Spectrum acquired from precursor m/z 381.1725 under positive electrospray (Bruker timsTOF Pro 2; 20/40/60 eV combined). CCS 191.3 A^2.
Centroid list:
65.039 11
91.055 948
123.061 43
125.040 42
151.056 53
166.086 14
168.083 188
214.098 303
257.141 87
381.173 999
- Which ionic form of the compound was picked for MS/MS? [M+H]+
- Formula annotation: C21H21FN4O2
- Best-matching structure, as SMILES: Cc1cc(NC(=O)N2CCOc3ccc(F)cc3C2)nn1Cc1ccccc1
